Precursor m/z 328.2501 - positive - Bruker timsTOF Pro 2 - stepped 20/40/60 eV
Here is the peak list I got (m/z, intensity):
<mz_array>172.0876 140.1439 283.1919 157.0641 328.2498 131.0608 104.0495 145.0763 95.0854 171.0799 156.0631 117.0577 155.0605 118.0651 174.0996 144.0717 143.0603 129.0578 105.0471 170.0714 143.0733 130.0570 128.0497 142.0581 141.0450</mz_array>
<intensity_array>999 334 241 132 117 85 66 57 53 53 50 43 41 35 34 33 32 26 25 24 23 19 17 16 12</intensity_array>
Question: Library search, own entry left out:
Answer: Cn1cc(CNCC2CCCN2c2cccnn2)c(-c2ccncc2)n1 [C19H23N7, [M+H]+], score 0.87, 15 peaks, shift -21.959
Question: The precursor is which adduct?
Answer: [M+H]+
Question: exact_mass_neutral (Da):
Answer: 327.2423
Question: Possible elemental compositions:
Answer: C19H29N5 (+1.6 ppm), C18H33NO4 (+5.7 ppm), C16H33N5S (-8.7 ppm); 7 CHNOPSFCl formulas within 10 ppm
Question: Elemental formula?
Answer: C19H29N5
Question: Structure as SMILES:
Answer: CN(C)C1(CNCc2cn(C)nc2-c2ccncc2)CCCCC1
Question: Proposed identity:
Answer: N,N-dimethyl-1-[({[1-methyl-3-(pyridin-4-yl)-1H-pyrazol-4-yl]methyl}amino)methyl]cyclohexan-1-amine
